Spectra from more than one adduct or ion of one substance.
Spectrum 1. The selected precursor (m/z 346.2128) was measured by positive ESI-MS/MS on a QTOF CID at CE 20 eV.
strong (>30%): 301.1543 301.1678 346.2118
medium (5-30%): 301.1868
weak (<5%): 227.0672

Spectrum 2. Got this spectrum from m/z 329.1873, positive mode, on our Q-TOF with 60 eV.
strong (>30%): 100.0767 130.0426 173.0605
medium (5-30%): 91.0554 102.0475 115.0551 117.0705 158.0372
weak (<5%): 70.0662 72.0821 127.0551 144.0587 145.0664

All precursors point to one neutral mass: 328.1790 from 346.2128 as [M+NH4]+; 328.1800 from 329.1873 as [M+H]+.
{"formula": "C19H24N2O3", "fragments": "from the [M+NH4]+ precursor, 301.1543 C17H21N2O3+", "smiles": "CCc1ccc2occ(C(=O)N3CC(CN4CCOCC4)C3)c2c1", "name": "4-{[1-(5-ethyl-1-benzofuran-3-carbonyl)azetidin-3-yl]methyl}morpholine"}
